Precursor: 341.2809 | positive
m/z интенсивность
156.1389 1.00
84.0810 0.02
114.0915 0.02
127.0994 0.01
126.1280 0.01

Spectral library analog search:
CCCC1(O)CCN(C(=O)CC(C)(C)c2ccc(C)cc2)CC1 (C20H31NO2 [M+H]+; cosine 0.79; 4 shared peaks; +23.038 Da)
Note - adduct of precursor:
[M+H]+
Formula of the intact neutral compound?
C19H36N2O3
Record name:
N-[2-(cycloheptyloxy)ethyl]-2-(2-ethylmorpholin-4-yl)butanamide
Q: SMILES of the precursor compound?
CCC1CN(C(CC)C(=O)NCCOC2CCCCCC2)CCO1
MS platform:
Bruker timsTOF Pro 2
Which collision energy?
40 eV
CCS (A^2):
194.2
